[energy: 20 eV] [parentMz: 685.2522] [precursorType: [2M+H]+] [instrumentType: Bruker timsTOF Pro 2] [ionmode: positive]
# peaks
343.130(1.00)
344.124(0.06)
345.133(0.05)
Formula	C18H18N2O5
Fragments	343.130 C18H19N2O5+
